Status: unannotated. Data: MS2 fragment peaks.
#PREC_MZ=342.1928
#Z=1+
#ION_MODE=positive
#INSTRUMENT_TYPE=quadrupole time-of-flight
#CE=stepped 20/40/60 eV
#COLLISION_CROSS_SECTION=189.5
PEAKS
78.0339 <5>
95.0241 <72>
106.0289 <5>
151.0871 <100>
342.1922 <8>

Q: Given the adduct [M+H]+, what is the neutral mass? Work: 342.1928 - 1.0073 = 341.1855 Da.
formula_candidates=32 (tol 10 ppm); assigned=C18H23N5O2; error=+1.0 ppm; rdbe=10
Candidate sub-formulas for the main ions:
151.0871 C8H11N2O+, loss of C10H13N3O
106.0289 C6H4NO+, loss of C12H20N4O
95.0241 C4H3N2O+, loss of C14H21N3O
78.0339 C5H4N+, loss of C13H20N4O2
Interpreted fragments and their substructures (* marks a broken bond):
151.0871 *C(=O)c1cnn(CC(C)C)c1
106.0289 *C(=O)c1cccnc1
95.0241 *C(=O)c1cnn(*)c1
78.0339 *c1cccnc1
The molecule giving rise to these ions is CC(C)Cn1cc(C(=O)N2CCN(C(=O)c3cccnc3)CC2)cn1 (C18H23N5O2).
